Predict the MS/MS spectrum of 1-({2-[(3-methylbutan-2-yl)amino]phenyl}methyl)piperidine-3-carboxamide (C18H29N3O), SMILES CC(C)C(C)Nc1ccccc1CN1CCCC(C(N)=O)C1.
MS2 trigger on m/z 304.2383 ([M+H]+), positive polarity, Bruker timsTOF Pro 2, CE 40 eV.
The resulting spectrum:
[106.0659,9] [C7H8N+]; [108.0813,5] [C7H10N+]; [118.0657,3] [C8H8N+]; [132.0817,9] [C9H10N+]; [146.0971,5] [C10H12N+]
[161.1207,8] [C11H15N+]; [176.1443,100] [C12H18N+]
